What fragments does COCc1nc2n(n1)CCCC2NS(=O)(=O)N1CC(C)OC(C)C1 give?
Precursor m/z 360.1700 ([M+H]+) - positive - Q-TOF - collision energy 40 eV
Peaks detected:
+++ [>30%]: 213.0448 [C7H9N4O2S+]
++ [5-30%]: 98.0974 [C6H12N+]; 116.1080 [C6H14NO+]; 136.0879 [C7H10N3+]; 166.0985 [C8H12N3O+]; 215.0414; 245.0711 [C8H13N4O3S+]
